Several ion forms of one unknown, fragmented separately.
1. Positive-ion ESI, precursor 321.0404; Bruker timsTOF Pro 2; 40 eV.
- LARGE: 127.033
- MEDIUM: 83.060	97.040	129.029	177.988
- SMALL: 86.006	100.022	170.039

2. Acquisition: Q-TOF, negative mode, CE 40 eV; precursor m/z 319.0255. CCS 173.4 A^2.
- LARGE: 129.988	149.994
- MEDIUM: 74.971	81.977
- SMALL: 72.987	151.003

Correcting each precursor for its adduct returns 320.0331 from 321.0404 as [M+H]+; 320.0328 from 319.0255 as [M-H]-.
FORMULA	C9H10F2N6OS2
FRAGMENTS	from the [M-H]- precursor, 149.994 C3H2F2N3S-; 129.988 C3HFN3S-
SMILES	N(C)c1nc(CNC(=O)Nc2nnc(C(F)F)s2)cs1
